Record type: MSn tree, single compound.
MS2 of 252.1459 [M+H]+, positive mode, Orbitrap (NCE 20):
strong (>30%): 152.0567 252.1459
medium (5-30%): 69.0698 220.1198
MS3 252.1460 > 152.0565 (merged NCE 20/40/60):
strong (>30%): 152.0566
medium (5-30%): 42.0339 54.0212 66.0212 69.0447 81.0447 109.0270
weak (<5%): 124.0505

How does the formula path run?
C11H18N5O2+ -(C6H12O)-> C5H6N5O+
Anyone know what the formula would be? C11H17N5O2
Propose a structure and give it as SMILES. COC(C)(C)CCn1cnc2c(nnn2C)c1=O
